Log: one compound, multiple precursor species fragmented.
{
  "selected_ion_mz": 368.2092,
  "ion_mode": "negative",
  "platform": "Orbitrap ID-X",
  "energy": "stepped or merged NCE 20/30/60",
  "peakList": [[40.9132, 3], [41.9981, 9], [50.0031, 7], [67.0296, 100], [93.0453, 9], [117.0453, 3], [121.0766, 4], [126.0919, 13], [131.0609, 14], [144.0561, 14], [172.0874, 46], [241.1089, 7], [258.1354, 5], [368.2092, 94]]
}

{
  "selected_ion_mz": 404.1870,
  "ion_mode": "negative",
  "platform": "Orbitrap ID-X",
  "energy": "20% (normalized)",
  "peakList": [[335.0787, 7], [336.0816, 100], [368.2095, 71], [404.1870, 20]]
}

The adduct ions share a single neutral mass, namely 369.2165 from 368.2092 as [M-H]-; 369.2176 from 404.1870 as [M+Cl]-.
Chemical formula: C20H27N5O2
Give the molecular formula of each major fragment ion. from the [M+Cl]- precursor, 368.2095 C20H26N5O2-
Candidate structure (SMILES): n1ccn(-c2ncccc2CNC(=O)CC(C)NC(=O)C2CCCCC2)c1
